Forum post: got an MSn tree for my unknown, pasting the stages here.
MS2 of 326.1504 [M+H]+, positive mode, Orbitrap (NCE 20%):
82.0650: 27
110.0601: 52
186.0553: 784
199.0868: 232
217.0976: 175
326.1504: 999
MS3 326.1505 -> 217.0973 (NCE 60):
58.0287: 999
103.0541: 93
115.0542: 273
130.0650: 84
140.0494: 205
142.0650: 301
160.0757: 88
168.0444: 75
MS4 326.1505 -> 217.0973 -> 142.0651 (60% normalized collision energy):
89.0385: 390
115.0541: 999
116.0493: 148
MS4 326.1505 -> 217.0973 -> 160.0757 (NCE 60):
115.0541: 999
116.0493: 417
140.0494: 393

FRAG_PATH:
C18H20N3O3+ -(C6H7NO)-> C12H13N2O2+ -(C2H5NO2)-> C10H8N+
C18H20N3O3+ -(C6H7NO)-> C12H13N2O2+ -(C2H3NO)-> C10H10NO+
Formula	C18H19N3O3
Smiles	CCc1nocc1CN(C)C(=O)c1ccc2c(C)cc(=O)[nH]c2c1
